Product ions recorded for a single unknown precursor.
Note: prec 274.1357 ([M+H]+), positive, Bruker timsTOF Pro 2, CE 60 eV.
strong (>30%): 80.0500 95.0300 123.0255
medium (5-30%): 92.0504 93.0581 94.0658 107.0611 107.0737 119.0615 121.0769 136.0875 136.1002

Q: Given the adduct [M+H]+, what is the neutral mass? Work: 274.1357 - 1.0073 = 273.1284 Da.
How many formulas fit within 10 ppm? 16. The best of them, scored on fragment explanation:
C12H17F2N3O2 -1.7 ppm, 100%
C15H16FN3O +2.5 ppm, 100%
C13H21FNO2P -3.6 ppm, 100%
C9H18F3N3O3 -5.9 ppm, 92%
C12H20FN3OS -9.8 ppm, 100%
Fragment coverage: C15H16FN3O equals C12H17F2N3O2. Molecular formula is C15H16FN3O (+2.5 ppm, RDBE 9).
Going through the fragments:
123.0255 C7H4FO+, loss of C8H13N3
95.0300 C6H4F+, loss of C9H13N3O
80.0500 C5H6N+, loss of C10H11FN2O
These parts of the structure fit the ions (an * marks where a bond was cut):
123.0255 *C(=O)c1ccc(F)cc1
95.0300 *c1ccc(F)cc1
80.0500 *c1ccnc(*)c1
Verdict: CN(C)c1cc(CNC(=O)c2ccc(F)cc2)ccn1 (formula C15H16FN3O).
